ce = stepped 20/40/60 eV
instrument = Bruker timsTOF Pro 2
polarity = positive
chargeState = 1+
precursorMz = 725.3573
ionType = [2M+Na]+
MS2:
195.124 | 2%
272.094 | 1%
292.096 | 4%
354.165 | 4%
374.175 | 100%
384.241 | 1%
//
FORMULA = C19H26FNO4
SMILES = COc1ccc(C(=O)N2CCC(F)(CO)C2)c(OC2CCCCC2)c1
